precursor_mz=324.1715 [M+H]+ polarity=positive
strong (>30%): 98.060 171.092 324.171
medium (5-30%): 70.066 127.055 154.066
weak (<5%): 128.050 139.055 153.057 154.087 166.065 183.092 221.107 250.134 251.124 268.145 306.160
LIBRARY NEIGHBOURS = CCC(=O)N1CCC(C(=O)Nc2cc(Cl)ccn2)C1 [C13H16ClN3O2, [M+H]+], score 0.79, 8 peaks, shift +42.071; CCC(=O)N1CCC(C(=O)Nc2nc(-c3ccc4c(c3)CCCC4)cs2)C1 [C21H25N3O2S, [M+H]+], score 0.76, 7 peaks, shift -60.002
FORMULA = C19H21N3O2
FRAGMENTS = 250.134 C16H16N3+, 183.092 C12H11N2+, 171.092 C11H11N2+, 154.087 C8H12NO2+, 154.066 C11H8N+, 98.060 C5H8NO+, 70.066 C4H8N+
RDBE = 11
GROUPS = amide; benzene ring; pyridine; pyrrolidine
SMILES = CCC(=O)N1CCC(C(=O)Nc2ncccc2-c2ccccc2)C1
INSTRUMENT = Bruker timsTOF Pro 2
COLLISION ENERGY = stepped 20/40/60 eV
CCS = 172.3
